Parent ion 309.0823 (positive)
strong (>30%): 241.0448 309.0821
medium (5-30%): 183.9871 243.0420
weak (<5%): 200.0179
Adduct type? [M+H]+. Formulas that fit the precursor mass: C13H13FN4O2S (+2.3 ppm), C7H16Cl2F2N6O (+6.3 ppm), C6H16ClF2N6O2P (+6.9 ppm), C7H18ClFN4O4S (+9.4 ppm); 65 CHNOPSFCl formulas within 10 ppm. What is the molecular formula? C13H13FN4O2S. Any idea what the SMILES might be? Fc1cccc(S(=O)(=O)N(C)CCn2cccn2)c1C#N. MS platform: Bruker timsTOF Pro 2. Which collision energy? 20 eV. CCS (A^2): 159.3.
